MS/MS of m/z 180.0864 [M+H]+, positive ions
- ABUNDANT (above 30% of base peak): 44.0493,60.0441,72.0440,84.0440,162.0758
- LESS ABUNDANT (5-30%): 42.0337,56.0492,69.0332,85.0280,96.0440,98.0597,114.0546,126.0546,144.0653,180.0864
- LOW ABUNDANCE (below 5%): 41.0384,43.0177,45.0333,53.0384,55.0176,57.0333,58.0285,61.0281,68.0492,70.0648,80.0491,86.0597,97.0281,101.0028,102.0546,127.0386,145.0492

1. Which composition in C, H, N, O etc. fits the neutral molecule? C6H13NO5
2. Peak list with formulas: 162.0758 C6H12NO4+; 144.0653 C6H10NO3+; 85.0280 C4H5O2+; 84.0440 C4H6NO+; 72.0440 C3H6NO+; 60.0441 C2H6NO+; 56.0492 C3H6N+; 44.0493 C2H6N+
3. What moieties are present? aldehyde, alcohol, primary amine
4. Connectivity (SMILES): NC(C(O)C=O)C(O)C(O)CO
5. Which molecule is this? Kanosamine
6. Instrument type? Orbitrap ID-X
7. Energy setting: merged NCE 15/20/60
